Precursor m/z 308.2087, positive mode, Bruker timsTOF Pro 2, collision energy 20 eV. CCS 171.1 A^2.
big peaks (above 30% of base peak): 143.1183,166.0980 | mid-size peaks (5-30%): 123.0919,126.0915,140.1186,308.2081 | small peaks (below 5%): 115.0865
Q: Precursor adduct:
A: [M+H]+
Q: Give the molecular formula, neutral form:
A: C15H25N5O2
Q: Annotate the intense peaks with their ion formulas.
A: 166.0980 C8H12N3O+, 143.1183 C7H15N2O+, 140.1186 C7H14N3+
Q: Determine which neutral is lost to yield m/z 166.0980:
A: C7H14N2O
Q: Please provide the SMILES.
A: C1C(=O)N(C(C)C)CC1NC(=O)NCC(C)Cn1cccn1
